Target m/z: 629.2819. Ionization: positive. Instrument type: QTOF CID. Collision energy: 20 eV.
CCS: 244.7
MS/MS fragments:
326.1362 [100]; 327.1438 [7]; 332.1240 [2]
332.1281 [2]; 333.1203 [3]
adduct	[2M+Na]+
formula	C17H21NO4
fragments	326.1362 C17H21NNaO4+
rdbe	8
smiles	C(Oc1ccccc1)C(C)(NC(=O)C1CC1C1CC1)C(=O)O
